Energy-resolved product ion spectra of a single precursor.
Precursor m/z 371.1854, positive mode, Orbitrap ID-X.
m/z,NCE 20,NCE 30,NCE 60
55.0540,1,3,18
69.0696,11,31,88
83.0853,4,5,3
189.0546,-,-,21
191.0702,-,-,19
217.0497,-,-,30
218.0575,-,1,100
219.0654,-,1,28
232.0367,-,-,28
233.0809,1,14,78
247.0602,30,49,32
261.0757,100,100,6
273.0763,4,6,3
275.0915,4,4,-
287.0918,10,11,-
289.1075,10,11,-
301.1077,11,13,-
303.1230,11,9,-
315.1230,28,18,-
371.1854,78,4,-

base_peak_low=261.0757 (C14H13O5+); base_peak_high=218.0575 (C12H10O4+)
Give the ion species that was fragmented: [M+H]+
Q: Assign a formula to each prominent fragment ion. 315.1230 C18H19O5+, 303.1230 C17H19O5+, 301.1077 C17H17O5+, 289.1075 C16H17O5+, 287.0918 C16H15O5+, 261.0757 C14H13O5+, 247.0602 C13H11O5+, 233.0809 C13H13O4+
State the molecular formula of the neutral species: C22H26O5
Proper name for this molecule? Furaquinocin C
Annotation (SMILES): COC1=C(C)C(=O)c2c(cc(O)c3c2OC(C)C3(C)CCC=C(C)C)C1=O
